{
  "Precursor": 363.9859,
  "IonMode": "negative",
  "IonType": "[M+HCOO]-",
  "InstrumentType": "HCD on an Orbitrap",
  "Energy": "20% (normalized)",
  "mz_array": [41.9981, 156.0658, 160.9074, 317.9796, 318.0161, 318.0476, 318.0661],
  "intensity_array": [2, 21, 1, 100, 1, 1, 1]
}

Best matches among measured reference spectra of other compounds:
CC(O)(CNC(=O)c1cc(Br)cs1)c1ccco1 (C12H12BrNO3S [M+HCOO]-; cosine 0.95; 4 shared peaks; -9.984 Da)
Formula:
C11H14BrNO3S
Write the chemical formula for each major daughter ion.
317.9796 C11H13BrNO3S-
What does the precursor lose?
CH2O2 (formic acid from the adduct) to 317.9796
Elucidated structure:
O=C(NCC1(O)CCOCC1)c1cc(Br)cs1
